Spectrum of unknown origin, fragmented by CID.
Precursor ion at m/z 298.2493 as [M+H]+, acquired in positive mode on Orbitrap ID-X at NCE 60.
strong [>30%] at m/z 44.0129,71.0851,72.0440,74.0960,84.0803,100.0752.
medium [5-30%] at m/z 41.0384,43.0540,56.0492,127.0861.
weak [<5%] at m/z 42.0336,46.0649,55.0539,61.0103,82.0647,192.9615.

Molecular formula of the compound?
C16H31N3O2
Enter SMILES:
CCC(CC)C(=O)N1CCC(NC(=O)N(CC)CC)CC1
